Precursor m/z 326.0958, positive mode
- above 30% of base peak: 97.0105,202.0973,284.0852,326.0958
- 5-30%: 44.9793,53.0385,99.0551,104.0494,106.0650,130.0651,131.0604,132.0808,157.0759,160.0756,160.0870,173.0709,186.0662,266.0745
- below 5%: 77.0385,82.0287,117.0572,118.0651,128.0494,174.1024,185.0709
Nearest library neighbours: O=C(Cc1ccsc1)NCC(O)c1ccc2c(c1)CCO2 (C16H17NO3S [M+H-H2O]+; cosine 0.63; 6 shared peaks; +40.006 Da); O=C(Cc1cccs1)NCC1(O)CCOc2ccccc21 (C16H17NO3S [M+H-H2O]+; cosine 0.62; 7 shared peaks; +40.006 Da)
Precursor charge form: [M+H]+
Possible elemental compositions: C17H15N3O2S (+0.1 ppm), C11H20ClF4NOS (-1.5 ppm), C13H18ClF2NO4 (-2.2 ppm), C11H18Cl2FN5O (+3.9 ppm), C12H15F4N3OS (+4.1 ppm); 32 CHNOPSFCl formulas within 5 ppm
Best-fit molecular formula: C17H15N3O2S
Loss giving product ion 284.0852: C2H2O
Please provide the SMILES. O=C1CC(c2noc(Cc3cccs3)n2)CN1c1ccccc1
MS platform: Orbitrap ID-X, MSn scans merged into one pseudo-MS2
Collision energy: stepped or merged NCE 20/30/40/60
